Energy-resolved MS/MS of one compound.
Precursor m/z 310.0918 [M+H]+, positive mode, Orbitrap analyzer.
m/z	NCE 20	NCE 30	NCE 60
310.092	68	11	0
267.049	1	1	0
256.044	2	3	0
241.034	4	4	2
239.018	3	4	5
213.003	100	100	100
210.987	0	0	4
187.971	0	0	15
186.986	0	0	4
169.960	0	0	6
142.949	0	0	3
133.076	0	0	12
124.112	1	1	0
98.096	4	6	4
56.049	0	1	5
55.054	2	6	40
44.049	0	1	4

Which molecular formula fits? C14H20BrN3
Predicted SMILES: Cc1nc(N2CCN(CC3CC3)CC2)ccc1Br
